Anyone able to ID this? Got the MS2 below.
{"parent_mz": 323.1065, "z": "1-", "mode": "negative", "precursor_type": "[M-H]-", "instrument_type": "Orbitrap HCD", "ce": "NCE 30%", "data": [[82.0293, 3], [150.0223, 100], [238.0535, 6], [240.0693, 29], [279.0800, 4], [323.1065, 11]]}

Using [M-H]-, the arithmetic 323.1065 + 1.0073 gives 324.1138 Da for M.
Formula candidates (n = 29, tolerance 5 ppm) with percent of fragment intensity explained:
C16H13FN6O +0.9 ppm, 100%
C15H20N2O4S -1.9 ppm, 100%
C13H14F2N6O2 -2.6 ppm, 100%
Candidates C15H20N2O4S and C16H13FN6O explain the spectrum equally; C15H20N2O4S is correct (-1.9 ppm, RDBE 7).
Main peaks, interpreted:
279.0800 C13H15N2O3S-, loss of C2H4O
240.0693 C11H14NO3S-, loss of C4H5NO
238.0535 C11H12NO3S-, loss of C4H7NO
150.0223 C4H8NO3S-, loss of C11H11NO
Fragment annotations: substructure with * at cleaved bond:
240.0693 *c1cc(S(=O)(=O)N2CCOCC2)ccc1C
238.0535 *S(=O)(=O)c1ccc(C)c(C(=O)NC2CC2)c1
150.0223 *S(=O)(=O)N1CCOCC1
Match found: C15H20N2O4S / Cc1ccc(S(=O)(=O)N2CCOCC2)cc1C(=O)NC1CC1
